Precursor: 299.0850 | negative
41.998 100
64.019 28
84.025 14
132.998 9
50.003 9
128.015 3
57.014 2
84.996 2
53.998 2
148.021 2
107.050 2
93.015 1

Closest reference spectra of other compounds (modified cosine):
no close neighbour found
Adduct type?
[M-H]-
What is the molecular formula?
C13H14F2N2O4
Resolved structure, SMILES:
NC(=O)C(F)(F)C1(O)CN(C(=O)OCc2ccccc2)C1
Which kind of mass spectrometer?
Orbitrap ID-X
Which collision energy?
NCE 60
